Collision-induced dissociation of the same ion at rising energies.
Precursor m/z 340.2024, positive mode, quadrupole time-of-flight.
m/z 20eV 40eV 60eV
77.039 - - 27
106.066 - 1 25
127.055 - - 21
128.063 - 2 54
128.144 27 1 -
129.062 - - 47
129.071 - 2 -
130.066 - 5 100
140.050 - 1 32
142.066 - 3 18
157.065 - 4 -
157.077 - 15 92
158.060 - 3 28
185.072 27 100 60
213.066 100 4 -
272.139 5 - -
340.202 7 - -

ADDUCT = [M+H]+
FRAGMENTS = 213.066 C12H9N2O2+; 185.072 C11H9N2O+; 157.077 C10H9N2+; 128.144 C8H18N+; 106.066 C7H8N+; 77.039 C6H5+
FORMULA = C20H25N3O2
SMILES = CC1CC1CN(C(=O)Cn1nc(-c2ccccc2)ccc1=O)C(C)C
NAME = N-[(2-methylcyclopropyl)methyl]-2-(6-oxo-3-phenyl-1,6-dihydropyridazin-1-yl)-N-(propan-2-yl)acetamide
